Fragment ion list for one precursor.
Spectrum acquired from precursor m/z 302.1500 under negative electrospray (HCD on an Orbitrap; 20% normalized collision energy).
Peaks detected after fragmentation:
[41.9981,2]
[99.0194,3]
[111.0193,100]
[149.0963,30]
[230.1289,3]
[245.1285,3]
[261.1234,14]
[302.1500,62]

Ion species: [M-H]-
Calculate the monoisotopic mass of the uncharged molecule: 303.1583
Precursor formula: C16H20N3O3-
MS2 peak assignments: 149.0963 C10H13O-, 111.0193 C4H3N2O2-
Formula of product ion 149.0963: C10H13O-
Neutral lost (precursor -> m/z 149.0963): C6H7N3O2
Which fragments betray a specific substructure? 41.9981 = cyanate
Determine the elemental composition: C16H21N3O3
IHD? 8
What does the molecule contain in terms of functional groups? amide; benzene ring
Predicted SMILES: Cc1nonc1NC(=O)C(C)Oc1ccc(C(C)(C)C)cc1
